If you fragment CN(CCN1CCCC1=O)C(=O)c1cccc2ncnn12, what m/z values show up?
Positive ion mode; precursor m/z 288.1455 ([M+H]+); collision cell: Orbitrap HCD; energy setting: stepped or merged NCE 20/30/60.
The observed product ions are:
41.0387 2
44.0495 4
69.0334 31
69.0697 2
82.0650 3
84.0806 12
90.0338 6
112.0754 100
125.1070 54
164.0455 31
203.0927 28
288.1456 36
